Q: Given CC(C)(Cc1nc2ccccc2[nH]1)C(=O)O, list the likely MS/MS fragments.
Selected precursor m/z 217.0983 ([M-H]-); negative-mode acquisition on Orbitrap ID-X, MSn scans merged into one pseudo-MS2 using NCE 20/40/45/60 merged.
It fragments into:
130.0534 1.00 = C8H6N2-, 131.0612 0.23 = C8H7N2-, 173.1080 0.49 = C11H13N2-, 217.0978 0.09 = C12H13N2O2-
